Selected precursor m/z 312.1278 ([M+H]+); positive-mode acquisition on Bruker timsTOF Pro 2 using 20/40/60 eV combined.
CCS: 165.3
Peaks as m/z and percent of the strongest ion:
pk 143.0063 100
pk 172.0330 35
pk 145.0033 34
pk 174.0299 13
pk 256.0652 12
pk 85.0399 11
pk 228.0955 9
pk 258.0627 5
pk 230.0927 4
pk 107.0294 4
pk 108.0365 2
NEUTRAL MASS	311.1201
FORMULA	C15H19ClFN3O
PRECURSOR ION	C15H20ClFN3O+
NEUTRAL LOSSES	C4H8 (butene) to 256.0652
GROUPS	tertiary amine; benzene ring; aryl fluoride; aryl chloride
SMILES	Cc1nnc(CN(Cc2ccc(Cl)cc2F)C(C)(C)C)o1
